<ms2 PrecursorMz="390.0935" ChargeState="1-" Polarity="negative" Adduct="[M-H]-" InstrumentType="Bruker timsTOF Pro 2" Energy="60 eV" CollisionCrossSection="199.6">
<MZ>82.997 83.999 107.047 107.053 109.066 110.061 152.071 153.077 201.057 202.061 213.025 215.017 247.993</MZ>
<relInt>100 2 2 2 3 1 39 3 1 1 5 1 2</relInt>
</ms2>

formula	C20H22ClNO3S
fragments	213.025 C12H7NOS-, 152.071 C8H10NO2-, 82.997 C4H3S-
smiles	COC(=O)C1CCCC(C(=O)NC(c2ccc(Cl)cc2)c2cccs2)C1
